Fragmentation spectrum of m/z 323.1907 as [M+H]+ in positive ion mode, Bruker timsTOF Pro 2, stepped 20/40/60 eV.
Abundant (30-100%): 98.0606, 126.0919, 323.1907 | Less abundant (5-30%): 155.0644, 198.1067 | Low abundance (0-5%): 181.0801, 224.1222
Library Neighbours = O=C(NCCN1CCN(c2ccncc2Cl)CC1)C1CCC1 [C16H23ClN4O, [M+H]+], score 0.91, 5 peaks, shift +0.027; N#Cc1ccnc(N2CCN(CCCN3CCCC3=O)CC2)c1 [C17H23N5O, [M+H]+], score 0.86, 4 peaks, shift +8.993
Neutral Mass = 322.1827
Formula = C16H26N4OS
Smiles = Cc1nc(N2CCN(CCNC(=O)C3CCC3)CC2)sc1C
